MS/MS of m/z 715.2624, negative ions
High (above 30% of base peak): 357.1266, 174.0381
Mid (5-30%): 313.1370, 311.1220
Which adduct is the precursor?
[2M-H]-
Neutral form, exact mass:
358.1351
Formula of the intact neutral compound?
C19H22N2O3S
Major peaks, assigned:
174.0381 C10H8NS-
Functional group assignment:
carboxylic acid, amide, pyridine, piperidine, thiophene
Suggested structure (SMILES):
Cc1nc(-c2ccsc2)ccc1C(=O)N1CCCC(CCC(=O)O)C1
Instrument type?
Bruker timsTOF Pro 2
Which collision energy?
60 eV
CCS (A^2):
258.0
